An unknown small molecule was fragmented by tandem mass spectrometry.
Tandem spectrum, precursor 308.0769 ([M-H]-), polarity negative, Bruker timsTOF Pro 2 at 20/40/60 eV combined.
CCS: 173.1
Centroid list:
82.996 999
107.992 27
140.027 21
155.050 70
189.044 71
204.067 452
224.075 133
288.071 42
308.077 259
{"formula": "C15H16FNO3S", "smiles": "COc1cc(F)c(C(C)NC(=O)c2cccs2)cc1OC"}
